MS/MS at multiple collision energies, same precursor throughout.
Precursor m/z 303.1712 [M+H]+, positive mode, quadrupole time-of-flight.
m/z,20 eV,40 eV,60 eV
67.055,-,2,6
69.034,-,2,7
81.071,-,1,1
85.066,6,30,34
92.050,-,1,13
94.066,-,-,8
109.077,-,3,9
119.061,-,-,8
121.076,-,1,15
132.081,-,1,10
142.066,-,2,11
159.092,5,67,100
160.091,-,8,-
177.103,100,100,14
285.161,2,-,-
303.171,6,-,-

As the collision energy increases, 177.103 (C10H13N2O+) gives way to 159.092 (C10H11N2+) as the dominant ion.
Fragments: 177.103 C10H13N2O+; 159.092 C10H11N2+; 142.066 C10H8N+; 132.081 C9H10N+; 121.076 C7H9N2+; 92.050 C6H6N+; 85.066 C5H9O+
Formula: C17H22N2O3
Smiles: O=C(CC1CCCCO1)Nc1ccccc1N1CCCC1=O
Name: 2-(oxan-2-yl)-N-[2-(2-oxopyrrolidin-1-yl)phenyl]acetamide
